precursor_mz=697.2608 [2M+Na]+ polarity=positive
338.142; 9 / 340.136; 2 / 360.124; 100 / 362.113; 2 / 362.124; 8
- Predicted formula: C17H23NO4S
- Precursor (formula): C34H46N2NaO8S2+
- MS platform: Bruker timsTOF Pro 2
- Which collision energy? 20 eV
- CCS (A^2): 267.2
